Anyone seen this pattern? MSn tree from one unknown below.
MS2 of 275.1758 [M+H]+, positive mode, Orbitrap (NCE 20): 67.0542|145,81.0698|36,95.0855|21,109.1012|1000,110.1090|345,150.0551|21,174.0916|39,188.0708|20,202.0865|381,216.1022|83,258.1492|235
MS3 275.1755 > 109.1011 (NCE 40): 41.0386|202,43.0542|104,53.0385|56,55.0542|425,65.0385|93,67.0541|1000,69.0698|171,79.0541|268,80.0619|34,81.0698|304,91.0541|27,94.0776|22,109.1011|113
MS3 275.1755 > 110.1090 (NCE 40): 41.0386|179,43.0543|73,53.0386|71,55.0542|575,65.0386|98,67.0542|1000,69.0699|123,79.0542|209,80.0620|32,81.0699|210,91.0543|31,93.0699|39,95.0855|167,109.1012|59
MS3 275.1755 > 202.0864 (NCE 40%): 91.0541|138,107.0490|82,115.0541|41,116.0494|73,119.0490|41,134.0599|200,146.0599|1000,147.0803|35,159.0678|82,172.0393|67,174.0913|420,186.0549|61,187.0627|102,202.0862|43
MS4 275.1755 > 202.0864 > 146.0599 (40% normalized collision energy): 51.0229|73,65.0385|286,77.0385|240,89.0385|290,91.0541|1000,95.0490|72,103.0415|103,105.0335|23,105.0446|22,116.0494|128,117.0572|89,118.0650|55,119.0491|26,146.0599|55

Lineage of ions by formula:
C16H23N2O2+ -(C8H10N2O2)-> C8H13+
C16H23N2O2+ -(C8H9N2O2)-> C8H14+
C16H23N2O2+ -(C4H11N)-> C12H12NO2+ -(C3H4O)-> C9H8NO+
formula	C16H22N2O2
smiles	COc1cc(OC2C(C)(C)C(N)C2(C)C)ccc1C#N
